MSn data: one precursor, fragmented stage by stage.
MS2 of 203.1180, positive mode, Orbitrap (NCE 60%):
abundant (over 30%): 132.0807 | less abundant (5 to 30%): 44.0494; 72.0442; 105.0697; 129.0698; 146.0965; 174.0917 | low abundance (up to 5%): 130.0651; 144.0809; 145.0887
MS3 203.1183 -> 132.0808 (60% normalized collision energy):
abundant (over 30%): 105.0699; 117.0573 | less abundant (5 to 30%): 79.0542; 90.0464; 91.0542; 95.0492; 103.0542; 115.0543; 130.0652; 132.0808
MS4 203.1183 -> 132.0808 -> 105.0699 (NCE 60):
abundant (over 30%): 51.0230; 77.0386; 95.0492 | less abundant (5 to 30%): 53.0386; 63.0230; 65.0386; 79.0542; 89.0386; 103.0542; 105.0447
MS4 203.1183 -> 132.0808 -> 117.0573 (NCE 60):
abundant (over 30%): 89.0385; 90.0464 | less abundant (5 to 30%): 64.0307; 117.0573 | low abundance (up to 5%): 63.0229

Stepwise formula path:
C12H15N2O+ -(C3H5NO)-> C9H10N+ -(CHN)-> C8H9+
C12H15N2O+ -(C3H5NO)-> C9H10N+ -(CH3)-> C8H7N+
Which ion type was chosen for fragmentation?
[M+H]+
Which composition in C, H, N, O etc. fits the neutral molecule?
C12H14N2O
Q: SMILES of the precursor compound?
O=C1CNCC2c3ccccc3CCN12
Which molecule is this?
L-Praziquanamine
